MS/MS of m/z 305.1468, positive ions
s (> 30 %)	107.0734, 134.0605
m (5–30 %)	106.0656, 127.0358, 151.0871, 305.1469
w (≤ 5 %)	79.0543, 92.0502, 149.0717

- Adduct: [M+H]+
- Formula: C17H18F2N2O
- Fragment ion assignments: 151.0871 C8H11N2O+, 134.0605 C8H8NO+, 107.0734 C7H9N+
- Connectivity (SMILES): CCC(NC(=O)Cc1ccc(C)nc1)c1cc(F)ccc1F
- MS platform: Bruker timsTOF Pro 2
- Collision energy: 40 eV
- CCS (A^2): 177.7
